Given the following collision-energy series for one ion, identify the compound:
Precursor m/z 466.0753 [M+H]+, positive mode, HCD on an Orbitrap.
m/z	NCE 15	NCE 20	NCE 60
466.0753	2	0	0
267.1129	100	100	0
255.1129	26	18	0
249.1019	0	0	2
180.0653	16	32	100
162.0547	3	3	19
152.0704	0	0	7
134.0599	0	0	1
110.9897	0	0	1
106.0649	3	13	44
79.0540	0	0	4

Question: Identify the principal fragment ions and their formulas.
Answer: 267.1129 C16H15N2O2+; 255.1129 C15H15N2O2+; 162.0547 C9H8NO2+; 106.0649 C7H8N+
Question: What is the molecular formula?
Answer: C23H20BrN3O3
Question: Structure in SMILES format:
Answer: O=C(NCc1ccc(NC(=O)c2cc3c([nH]c2=O)CCC3)cc1)c1ccc(Br)cc1
